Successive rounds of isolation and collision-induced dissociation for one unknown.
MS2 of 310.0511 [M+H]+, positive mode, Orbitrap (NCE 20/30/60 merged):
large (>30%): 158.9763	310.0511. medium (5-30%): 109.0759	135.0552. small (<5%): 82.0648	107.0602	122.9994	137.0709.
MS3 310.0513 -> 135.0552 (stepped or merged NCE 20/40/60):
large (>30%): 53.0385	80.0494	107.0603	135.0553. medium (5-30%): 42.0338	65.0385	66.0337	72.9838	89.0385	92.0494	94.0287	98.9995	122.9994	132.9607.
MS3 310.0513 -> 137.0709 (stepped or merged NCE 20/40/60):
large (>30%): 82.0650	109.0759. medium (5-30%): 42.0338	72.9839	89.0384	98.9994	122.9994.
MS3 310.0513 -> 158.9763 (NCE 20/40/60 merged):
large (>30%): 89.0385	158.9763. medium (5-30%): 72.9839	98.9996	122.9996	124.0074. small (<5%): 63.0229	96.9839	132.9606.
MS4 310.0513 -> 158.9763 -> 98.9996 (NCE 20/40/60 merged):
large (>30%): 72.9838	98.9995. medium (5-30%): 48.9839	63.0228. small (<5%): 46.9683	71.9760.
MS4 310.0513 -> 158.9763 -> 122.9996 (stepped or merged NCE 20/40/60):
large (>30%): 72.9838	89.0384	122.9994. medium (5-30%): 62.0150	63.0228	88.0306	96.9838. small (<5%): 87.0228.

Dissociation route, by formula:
C14H14Cl2N3O+ -(C7H7Cl2N)-> C7H7N2O+
C14H14Cl2N3O+ -(C7H5Cl2N)-> C7H9N2O+
C14H14Cl2N3O+ -(C7H9N3O)-> C7H5Cl2+ -(C2HCl)-> C5H4Cl+
C14H14Cl2N3O+ -(C7H9N3O)-> C7H5Cl2+ -(ClH)-> C7H4Cl+
formula: C14H13Cl2N3O
smiles: Cc1ncnc(C(=O)NCc2ccc(Cl)cc2Cl)c1C
